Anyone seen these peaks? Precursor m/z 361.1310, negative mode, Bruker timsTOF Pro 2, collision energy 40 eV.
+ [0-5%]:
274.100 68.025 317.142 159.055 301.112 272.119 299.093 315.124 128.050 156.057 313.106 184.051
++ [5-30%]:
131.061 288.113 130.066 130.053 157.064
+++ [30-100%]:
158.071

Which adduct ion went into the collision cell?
[M-H]-
Determine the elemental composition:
C20H18N4O3
Identify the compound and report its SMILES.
Cc1cc(-n2cncn2)ccc1C(=O)N1Cc2ccccc2CC1C(=O)O
